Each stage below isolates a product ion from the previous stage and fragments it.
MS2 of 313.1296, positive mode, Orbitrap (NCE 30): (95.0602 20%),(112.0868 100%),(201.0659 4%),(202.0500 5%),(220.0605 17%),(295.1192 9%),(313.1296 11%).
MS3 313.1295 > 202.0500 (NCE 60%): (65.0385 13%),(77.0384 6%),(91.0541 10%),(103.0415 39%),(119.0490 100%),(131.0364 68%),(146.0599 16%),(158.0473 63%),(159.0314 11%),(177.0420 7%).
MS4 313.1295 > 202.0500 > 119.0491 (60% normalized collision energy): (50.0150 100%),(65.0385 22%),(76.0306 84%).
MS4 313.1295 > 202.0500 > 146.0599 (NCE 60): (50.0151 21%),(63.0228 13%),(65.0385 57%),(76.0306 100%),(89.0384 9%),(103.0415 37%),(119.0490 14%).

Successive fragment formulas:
C16H17N4O3+ -(C5H9N3)-> C11H8NO3+ -(C2O2)-> C9H8NO+
- The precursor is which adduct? [M+H]+
- Based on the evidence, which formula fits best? C16H16N4O3
- Predicted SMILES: COc1ccc2c(=O)c(C(=O)NCCc3cnc[nH]3)c[nH]c2c1
